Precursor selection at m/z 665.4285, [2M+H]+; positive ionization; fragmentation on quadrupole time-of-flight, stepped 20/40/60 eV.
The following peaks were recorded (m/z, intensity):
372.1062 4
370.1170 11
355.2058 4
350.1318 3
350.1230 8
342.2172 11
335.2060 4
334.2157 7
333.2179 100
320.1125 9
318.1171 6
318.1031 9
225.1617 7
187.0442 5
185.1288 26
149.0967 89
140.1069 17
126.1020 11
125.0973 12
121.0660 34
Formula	C19H28N2O3
Smiles	CCC(NC(=O)NC1C2CCOC2C1(C)C)c1ccccc1OC
